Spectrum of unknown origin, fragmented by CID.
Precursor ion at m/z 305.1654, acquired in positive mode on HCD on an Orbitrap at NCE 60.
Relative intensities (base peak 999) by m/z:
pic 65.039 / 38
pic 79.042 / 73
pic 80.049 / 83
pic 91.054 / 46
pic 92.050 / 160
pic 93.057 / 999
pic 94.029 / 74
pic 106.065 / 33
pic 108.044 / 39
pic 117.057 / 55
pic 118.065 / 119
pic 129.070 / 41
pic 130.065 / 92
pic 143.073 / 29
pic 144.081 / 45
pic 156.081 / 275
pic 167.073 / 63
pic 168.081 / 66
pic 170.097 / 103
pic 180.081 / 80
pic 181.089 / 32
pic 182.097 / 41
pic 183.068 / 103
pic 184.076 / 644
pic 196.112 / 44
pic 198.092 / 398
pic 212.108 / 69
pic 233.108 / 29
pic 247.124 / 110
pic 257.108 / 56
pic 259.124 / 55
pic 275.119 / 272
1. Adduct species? [M+H]+
2. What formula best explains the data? C20H20N2O
3. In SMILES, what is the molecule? n1cccc(C=C2CC(CC)CC(=Cc3cccnc3)C2=O)c1
